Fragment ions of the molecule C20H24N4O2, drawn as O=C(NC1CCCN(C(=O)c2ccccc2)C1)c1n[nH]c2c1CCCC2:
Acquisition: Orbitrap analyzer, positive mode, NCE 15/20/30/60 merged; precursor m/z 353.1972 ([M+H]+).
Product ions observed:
         m/z       I(rel)          ion
======================================
      77.038            5        C6H5+
      84.081           14      C5H10N+
      95.049           16       C6H7O+
     105.033          100       C7H5O+
     149.071           13     C8H9N2O+
     167.081           27
     188.107           40    C12H14NO+
     231.160           11    C13H19N4+
     353.197           68  C20H25N4O2+
